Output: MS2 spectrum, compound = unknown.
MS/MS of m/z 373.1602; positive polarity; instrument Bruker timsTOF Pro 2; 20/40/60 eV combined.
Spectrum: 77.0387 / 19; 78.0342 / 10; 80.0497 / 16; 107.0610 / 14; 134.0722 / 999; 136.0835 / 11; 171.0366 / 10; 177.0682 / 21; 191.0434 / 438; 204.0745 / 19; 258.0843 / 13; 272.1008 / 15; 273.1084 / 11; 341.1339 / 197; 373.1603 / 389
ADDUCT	[M+H]+
NEUTRAL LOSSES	CH4O (methanol) to 341.1339
FORMULA	C15H19F3N6O2
SMILES	COCc1nc2n(n1)CC(NC(=O)c1cn(CC(F)(F)F)nc1C)CC2
